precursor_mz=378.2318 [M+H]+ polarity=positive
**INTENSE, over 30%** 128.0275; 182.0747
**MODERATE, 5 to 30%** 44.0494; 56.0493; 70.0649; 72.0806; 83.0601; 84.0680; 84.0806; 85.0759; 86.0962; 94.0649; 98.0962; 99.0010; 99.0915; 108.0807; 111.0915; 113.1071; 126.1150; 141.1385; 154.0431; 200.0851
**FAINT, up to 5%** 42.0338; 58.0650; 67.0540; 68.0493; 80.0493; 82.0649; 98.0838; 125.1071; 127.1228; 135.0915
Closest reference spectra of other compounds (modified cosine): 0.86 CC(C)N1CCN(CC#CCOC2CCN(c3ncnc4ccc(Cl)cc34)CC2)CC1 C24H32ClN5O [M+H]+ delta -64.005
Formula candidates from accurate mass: C19H31N5OS (-1.1 ppm), C19H37ClNO2P (-1.4 ppm), C16H32FN5O2S (-4.1 ppm), C10H30F2N9O2P (+4.5 ppm), C19H28FN5O2 (+4.8 ppm); 16 CHNOPSFCl formulas within 5 ppm
Formula: C19H31N5OS
SMILES: Cc1nnc(N2CCC(OCC#CCN3CCN(C(C)C)CC3)CC2)s1
What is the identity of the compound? 1-(4-{[1-(5-methyl-1,3,4-thiadiazol-2-yl)piperidin-4-yl]oxy}but-2-yn-1-yl)-4-(propan-2-yl)piperazine
MS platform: Orbitrap ID-X
Which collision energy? NCE 60
